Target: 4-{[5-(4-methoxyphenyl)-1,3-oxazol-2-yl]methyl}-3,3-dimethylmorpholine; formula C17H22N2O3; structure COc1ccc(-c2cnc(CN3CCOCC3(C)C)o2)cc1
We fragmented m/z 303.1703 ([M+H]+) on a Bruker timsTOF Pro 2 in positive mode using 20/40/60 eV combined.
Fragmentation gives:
strong (>30%): 133.0653 188.0710
medium (5-30%): 79.0508 90.0472 107.0493 118.0407
weak (<5%): 189.0674
CCS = 178.2
